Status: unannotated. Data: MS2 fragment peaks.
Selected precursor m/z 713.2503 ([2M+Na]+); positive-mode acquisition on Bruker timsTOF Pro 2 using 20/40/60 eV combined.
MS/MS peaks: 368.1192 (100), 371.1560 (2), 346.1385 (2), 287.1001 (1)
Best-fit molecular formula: C15H18F3N3O3. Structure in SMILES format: CNC(=O)C1(COC)CCCN1C(=O)c1ncccc1C(F)(F)F. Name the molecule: 2-(methoxymethyl)-N-methyl-1-[3-(trifluoromethyl)pyridine-2-carbonyl]pyrrolidine-2-carboxamide.
